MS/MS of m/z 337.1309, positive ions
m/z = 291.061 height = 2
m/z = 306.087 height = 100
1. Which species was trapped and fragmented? [M+H]+
2. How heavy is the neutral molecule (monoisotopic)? 336.1222
3. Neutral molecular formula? C18H16N4O3
4. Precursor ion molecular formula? C18H17N4O3+
5. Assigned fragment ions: 306.087 C17H12N3O3+
6. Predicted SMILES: c1cc(OC)cc(C(=O)NC)c1NC(=O)c1cnc2ccccc2n1
7. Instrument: Bruker timsTOF Pro 2
8. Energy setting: 20 eV
9. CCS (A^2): 180.3
